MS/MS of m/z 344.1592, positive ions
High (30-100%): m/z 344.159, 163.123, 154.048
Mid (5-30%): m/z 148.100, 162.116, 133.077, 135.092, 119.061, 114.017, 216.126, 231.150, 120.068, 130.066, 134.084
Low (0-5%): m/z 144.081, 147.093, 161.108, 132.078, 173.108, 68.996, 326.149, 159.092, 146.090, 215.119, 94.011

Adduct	[M+H]+
Neutral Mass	343.1508
Candidate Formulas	C11H26FN5O2S2 (+2.1 ppm), C16H20F3N3O2 (+3.4 ppm), C11H27ClN5O3P (-6.1 ppm), C12H27Cl2N5O2 (-6.6 ppm); 50 CHNOPSFCl formulas within 10 ppm
Formula	C16H20F3N3O2
Precursor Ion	C16H21F3N3O2+
Fragments	163.123 C10H15N2+; 154.048 C5H7F3NO+; 148.100 C9H12N2+
Groups	amide; aniline nitrogen; benzene ring; trifluoromethyl
Smiles	CN1CCCN(C(=O)C(C)(C)NC(=O)C(F)(F)F)c2ccccc21
Instrument	Bruker timsTOF Pro 2
Collision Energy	20/40/60 eV combined
Ccs	169.3
